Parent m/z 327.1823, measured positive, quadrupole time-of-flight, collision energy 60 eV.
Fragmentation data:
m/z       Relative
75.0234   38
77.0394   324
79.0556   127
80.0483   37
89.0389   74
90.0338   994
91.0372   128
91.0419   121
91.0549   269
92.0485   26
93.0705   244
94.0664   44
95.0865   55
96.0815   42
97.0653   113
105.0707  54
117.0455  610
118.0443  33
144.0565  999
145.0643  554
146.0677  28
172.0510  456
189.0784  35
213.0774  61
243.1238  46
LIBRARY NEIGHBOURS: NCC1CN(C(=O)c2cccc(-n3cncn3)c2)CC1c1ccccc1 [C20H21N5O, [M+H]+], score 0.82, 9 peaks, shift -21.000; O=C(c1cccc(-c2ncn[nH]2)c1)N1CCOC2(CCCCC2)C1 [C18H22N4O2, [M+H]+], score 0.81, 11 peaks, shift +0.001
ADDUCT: [M+H]+
FORMULA: C18H22N4O2
SMILES: CC1(C)C(NC(=O)c2cccc(-n3cncn3)c2)C2CCCOC21
